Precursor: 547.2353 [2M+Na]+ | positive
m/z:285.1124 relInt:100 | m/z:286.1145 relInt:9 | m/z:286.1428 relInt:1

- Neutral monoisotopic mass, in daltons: 262.1230
- Which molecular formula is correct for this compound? C13H15FN4O
- Which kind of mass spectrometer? Bruker timsTOF Pro 2
- Collision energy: 20 eV
- CCS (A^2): 245.5
